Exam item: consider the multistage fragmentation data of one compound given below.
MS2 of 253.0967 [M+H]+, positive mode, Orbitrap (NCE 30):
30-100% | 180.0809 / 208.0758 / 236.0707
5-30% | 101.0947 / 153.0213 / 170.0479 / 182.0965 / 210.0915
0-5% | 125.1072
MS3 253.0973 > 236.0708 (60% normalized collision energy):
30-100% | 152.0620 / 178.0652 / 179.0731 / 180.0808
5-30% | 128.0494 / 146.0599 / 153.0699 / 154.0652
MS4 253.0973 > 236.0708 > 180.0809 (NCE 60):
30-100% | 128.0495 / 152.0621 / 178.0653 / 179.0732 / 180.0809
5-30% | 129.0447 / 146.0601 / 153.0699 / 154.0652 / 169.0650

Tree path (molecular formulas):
C15H13N2O2+ -(H3N)-> C15H10NO2+ -(C2O2)-> C13H10N+
Formula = C15H12N2O2
Smiles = NC(=O)N1c2ccccc2CC(=O)c2ccccc21
Name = Oxcarbazepine
